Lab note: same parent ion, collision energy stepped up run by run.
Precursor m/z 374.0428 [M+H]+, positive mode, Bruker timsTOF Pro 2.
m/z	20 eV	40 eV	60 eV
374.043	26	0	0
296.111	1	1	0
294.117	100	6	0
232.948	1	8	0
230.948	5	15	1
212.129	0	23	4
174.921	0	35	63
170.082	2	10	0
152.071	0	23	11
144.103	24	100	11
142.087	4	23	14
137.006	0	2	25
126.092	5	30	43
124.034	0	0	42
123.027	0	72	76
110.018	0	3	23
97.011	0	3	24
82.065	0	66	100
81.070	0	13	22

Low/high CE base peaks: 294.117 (C15H20NO3S+) / 82.065 (C5H8N+).
- Identify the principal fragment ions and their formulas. 294.117 C15H20NO3S+; 230.948 C8H8BrOS+; 212.129 C11H18NO3+; 174.921 C5H4BrS+; 170.082 C8H12NO3+; 152.071 C8H10NO2+; 144.103 C7H14NO2+; 142.087 C7H12NO2+
- What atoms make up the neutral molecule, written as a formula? C15H20BrNO3S
- In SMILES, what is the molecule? O=C(O)CC1CCN(C(=O)CCCc2ccc(Br)s2)CC1
